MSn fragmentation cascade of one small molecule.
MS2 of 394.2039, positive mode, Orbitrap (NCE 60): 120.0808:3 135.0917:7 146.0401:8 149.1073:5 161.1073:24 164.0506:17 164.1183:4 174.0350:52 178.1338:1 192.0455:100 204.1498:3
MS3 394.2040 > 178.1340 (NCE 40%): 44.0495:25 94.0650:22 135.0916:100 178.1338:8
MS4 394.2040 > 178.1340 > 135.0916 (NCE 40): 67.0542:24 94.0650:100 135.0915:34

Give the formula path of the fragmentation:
C22H25FN5O+ -(C12H9FN2O)-> C10H16N3+ -(C2H5N)-> C8H11N2+
adduct	[M+H]+
formula	C22H24FN5O
smiles	Cc1nc(C2CCN(C(=O)c3cc(F)cc4cccnc34)CC2)c2n1CCNC2
